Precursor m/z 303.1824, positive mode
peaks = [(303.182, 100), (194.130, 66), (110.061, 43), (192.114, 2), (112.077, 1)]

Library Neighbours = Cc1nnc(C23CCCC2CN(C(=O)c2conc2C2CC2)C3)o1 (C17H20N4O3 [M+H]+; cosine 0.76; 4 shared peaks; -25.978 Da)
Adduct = [M+H]+
Formula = C16H22N4O2
Smiles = Cc1nnc(C23CCCC2CN(Cc2nc(C)oc2C)C3)o1
Instrument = Bruker timsTOF Pro 2
Collision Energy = 20 eV
Ccs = 170.3
